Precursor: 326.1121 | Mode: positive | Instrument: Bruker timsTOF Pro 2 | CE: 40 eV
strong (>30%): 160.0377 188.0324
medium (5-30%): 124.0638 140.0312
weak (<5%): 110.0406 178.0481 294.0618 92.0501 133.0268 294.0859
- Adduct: [M+H]+
- Neutral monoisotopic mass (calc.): 325.1038
- What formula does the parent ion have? C15H15F3N3O2+
- Product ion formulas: 188.0324 C8H5F3NO+, 160.0377 C7H5F3N+
- Identify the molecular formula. C15H14F3N3O2
- What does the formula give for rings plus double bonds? 9
- Substructures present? amide; methoxy; pyridine; trifluoromethyl
- Putative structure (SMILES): COc1ncc(C)cc1NC(=O)c1ccc(C(F)(F)F)nc1C
- What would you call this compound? N-(2-methoxy-5-methylpyridin-3-yl)-2-methyl-6-(trifluoromethyl)pyridine-3-carboxamide
